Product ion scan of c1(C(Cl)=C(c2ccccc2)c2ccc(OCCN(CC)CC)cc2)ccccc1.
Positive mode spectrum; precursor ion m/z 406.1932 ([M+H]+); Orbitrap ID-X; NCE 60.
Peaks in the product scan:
over 30%: 44.050	58.065	72.081	100.112
5 to 30%: 86.096	178.078
up to 5%: 199.032	241.102	252.095	253.102	254.110
